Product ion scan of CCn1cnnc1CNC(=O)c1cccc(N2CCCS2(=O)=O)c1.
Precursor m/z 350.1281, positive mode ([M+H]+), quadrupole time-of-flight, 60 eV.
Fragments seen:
77.0389  26% [C6H5+]; 78.0342  12%; 79.0546  10% [C6H7+]; 103.0547  9% [C8H7+]; 104.0499  100% [C7H6N+]; 105.0702  18%; 117.0578  41% [C8H7N+]; 130.0655  13% [C9H8N+]; 131.0726  11% [C9H9N+]; 132.0446  16% [C8H6NO+]
132.0808  19% [C9H10N+]; 224.0382  10% [C10H10NO3S+]
CCS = 184.0
